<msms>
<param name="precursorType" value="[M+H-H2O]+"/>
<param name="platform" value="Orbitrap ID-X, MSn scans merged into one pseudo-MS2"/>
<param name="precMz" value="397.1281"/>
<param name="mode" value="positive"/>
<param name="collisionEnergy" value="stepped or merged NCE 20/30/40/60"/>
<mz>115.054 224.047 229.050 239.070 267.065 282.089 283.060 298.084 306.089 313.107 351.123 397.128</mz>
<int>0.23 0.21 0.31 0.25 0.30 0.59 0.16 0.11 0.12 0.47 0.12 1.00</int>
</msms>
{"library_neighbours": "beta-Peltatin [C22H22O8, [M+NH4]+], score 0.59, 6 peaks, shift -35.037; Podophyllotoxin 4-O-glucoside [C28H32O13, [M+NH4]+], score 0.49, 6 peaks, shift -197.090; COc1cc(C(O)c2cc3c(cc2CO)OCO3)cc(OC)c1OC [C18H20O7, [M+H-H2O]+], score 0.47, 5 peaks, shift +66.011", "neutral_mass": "414.1315", "formula": "C22H22O8", "np_class": "Shikimates and Phenylpropanoids; Lignans", "smiles": "COc1cc(C2c3cc4c(cc3C(O)C3COC(=O)C23)OCO4)cc(OC)c1OC", "name": "(-)-epipodophyllotoxin", "reported_from": "Sinopodophyllum hexandrum, Podophyllum peltatum, Dysosma pleiantha, Linum flavum, among others"}
